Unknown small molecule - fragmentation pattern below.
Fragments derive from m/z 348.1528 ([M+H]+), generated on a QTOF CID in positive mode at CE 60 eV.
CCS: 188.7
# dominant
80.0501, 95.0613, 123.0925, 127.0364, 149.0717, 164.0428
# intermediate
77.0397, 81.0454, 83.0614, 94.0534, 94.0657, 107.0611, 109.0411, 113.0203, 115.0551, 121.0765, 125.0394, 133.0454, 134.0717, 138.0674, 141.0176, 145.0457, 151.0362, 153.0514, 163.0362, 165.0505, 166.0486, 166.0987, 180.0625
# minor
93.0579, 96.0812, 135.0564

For [M+H]+ the neutral molecule weighs 348.1528 - 1.0073 = 347.1455.
Accurate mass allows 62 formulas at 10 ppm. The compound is C18H19F2N3O2 (+2.9 ppm, 10 rings plus double bonds).
Reading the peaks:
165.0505 C10H7F2+, loss of C8H13N3O2
164.0428 C10H6F2+, loss of C8H14N3O2
145.0457 C7H7F2O+, loss of C11H13N3O
127.0364 C7H5F2+, loss of C11H15N3O2
121.0765 C7H9N2+, loss of C11H11F2NO2
113.0203 C6H3F2+, loss of C12H17N3O2
83.0614 C4H7N2+, loss of C14H13F2NO2
Substructure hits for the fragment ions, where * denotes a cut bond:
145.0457 *OC(*)c1ccc(F)c(F)c1
127.0364 *C(*)c1ccc(F)c(F)c1
121.0765 *c1cc(C2CC2)nn1C
113.0203 *c1ccc(F)c(F)c1
Structure: Cn1nc(C2CC2)cc1C(=O)NC1CCOC1c1ccc(F)c(F)c1 (C18H19F2N3O2).
